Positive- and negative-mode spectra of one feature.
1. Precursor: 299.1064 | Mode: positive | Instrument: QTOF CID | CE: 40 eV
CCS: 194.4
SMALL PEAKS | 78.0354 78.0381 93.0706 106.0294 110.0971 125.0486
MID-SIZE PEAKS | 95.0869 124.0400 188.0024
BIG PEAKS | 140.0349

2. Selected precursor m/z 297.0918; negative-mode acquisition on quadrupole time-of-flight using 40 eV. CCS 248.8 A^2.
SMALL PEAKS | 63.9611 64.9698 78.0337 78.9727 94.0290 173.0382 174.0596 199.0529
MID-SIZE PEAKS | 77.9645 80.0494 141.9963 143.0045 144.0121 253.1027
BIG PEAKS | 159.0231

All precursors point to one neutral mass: 298.0991 from 299.1064 as [M+H]+; 298.0991 from 297.0918 as [M-H]-.
Suggest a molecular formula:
C13H18N2O4S
Product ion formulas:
from the [M-H]- precursor, 253.1027 C12H17N2O2S-; 159.0231 C5H7N2O2S-; 144.0121 C5H6NO2S-; 141.9963 C5H4NO2S-; 80.0494 C5H6N-
Canonical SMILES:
Cn1cc(S(=O)(=O)NCC2CC=CCC2)cc1C(=O)O
